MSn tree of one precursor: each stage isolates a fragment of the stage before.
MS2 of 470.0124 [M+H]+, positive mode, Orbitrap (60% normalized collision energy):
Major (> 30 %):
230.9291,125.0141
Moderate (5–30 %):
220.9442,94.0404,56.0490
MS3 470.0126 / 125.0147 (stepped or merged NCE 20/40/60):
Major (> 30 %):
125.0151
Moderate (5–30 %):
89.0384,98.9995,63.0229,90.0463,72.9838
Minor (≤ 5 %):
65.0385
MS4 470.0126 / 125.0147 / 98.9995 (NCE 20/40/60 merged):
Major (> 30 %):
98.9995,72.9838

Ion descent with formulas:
C18H18ClIN3O2+, minus C11H12IN3O2 gives C7H6Cl+, minus C2H2 gives C5H4Cl+
Elemental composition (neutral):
C18H17ClIN3O2
Annotated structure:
CC(CC(=O)NCc1ccc(Cl)cc1)=NNC(=O)c1cccc(I)c1
Known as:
N-(4-chlorobenzyl)-3-[(3-iodobenzoyl)hydrazono]butanamide
